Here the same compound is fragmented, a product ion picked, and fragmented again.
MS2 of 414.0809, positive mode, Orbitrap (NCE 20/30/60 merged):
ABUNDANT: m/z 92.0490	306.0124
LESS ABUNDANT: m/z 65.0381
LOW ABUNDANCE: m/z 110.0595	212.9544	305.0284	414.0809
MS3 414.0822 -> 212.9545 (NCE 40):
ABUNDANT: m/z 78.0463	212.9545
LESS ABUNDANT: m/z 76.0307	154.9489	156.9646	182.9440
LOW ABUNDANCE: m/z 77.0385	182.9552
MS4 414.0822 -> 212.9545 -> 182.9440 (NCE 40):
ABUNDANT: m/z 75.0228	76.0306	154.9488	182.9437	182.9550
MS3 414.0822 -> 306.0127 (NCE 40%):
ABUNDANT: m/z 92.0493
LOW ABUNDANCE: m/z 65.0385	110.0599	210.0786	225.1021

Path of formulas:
C20H21BrN3O2+ -(C12H15N3)-> C8H6BrO2+ -(CH2O)-> C7H4BrO+
C20H21BrN3O2+ -(C6H8N2)-> C14H13BrNO2+
Fragmented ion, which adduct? [M+H]+. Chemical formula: C20H20BrN3O2. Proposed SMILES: COc1cc(CNCc2ccccn2)cc(Br)c1OCc1cccnc1.
